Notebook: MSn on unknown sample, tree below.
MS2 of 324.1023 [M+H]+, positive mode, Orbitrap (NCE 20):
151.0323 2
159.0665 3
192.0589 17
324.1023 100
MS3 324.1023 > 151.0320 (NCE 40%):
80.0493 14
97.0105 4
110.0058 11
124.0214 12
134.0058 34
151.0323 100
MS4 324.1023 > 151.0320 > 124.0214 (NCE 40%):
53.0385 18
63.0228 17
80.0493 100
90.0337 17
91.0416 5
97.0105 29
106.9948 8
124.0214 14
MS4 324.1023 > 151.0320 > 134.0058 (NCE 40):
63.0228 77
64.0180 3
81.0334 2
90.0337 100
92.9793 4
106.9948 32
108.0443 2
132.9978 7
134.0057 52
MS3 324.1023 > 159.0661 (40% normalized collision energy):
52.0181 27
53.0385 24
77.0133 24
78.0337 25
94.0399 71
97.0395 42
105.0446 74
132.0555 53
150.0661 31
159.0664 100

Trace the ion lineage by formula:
C15H14N7S+ -(C7H7N3S)-> C8H7N4+
{"formula": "C15H13N7S", "smiles": "C(#N)c1nccnc1N1CC(N(C)c2ncnc3ccsc23)C1"}
